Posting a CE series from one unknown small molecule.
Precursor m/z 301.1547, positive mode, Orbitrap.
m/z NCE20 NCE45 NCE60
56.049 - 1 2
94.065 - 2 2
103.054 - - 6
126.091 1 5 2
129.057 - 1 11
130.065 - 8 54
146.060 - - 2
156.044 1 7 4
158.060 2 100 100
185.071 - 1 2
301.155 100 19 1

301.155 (C17H21N2O3+) dominates at low energy and 158.060 (C10H8NO+) at high energy.
ADDUCT: [M+H]+
FORMULA: C17H20N2O3
SMILES: COCC1(O)CCN(C(=O)c2cccc3cnccc23)CC1
